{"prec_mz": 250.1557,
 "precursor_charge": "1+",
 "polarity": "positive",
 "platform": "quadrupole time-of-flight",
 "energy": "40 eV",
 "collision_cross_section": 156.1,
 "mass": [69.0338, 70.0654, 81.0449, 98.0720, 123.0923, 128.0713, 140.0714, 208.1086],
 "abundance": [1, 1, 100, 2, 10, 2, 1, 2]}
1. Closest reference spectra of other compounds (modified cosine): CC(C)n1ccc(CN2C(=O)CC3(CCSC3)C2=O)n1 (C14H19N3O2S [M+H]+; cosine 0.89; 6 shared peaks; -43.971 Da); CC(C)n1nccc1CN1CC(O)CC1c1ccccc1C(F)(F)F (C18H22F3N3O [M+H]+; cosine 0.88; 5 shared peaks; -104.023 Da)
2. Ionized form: [M+H]+
3. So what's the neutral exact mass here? 249.1477
4. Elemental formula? C13H19N3O2
5. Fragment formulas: 123.0923 C7H11N2+, 81.0449 C4H5N2+
6. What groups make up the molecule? imide, pyrazole
7. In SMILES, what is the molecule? CC(C)n1ccc(CN2C(=O)CC(C)(C)C2=O)n1
